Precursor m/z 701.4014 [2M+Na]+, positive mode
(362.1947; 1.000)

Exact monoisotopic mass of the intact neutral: 339.2059. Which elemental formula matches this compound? C19H25N5O. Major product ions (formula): 362.1947 C19H25N5NaO+. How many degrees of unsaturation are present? 10. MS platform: Bruker timsTOF Pro 2. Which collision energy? 40 eV. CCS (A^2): 248.8.
